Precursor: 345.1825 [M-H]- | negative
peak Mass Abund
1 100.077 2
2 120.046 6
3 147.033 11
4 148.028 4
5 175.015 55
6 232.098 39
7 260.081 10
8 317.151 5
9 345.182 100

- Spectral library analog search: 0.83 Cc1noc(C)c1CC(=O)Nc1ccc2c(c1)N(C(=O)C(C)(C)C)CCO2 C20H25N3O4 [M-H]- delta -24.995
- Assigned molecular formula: C19H26N2O4
- Structure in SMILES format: CC(C)(C)C(=O)N1CCOc2ccc(NC(=O)C3CCOCC3)cc21
- Compound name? N-[4-(2,2-dimethylpropanoyl)-3,4-dihydro-2H-1,4-benzoxazin-6-yl]oxane-4-carboxamide
- Which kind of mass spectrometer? Bruker timsTOF Pro 2
- CE: stepped 20/40/60 eV
- CCS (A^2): 188.9
